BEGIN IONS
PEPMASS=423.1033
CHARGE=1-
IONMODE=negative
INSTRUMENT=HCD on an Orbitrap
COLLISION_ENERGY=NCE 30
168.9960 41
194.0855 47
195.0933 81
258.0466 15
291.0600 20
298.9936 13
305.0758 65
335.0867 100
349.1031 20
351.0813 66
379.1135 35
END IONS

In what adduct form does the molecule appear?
[M-H]-
Identify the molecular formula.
C19H21FN2O6S
Annotated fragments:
379.1135 C18H20FN2O4S-, 335.0867 C16H16FN2O3S-, 168.9960 C7H5O3S-
Structure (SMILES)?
CCOc1ccc(S(=O)(=O)Nc2cc(F)cc(N3CCOCC3)c2)cc1C(=O)O
